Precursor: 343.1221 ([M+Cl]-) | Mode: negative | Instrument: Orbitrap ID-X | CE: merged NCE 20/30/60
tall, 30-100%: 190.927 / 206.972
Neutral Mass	308.1525
Formula	C19H20N2O2
Precursor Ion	C19H20ClN2O2-
